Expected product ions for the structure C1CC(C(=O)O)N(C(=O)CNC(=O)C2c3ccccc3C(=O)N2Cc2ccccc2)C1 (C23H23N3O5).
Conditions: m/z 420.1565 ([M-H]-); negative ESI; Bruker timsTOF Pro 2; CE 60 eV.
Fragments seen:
mz | 153.0682 | 131.0379 | 114.0564
Abund | 0.06 | 1.00 | 0.31
assignment | C7H9N2O2- | C8H5NO- | C5H8NO2-
Collision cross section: 199.2
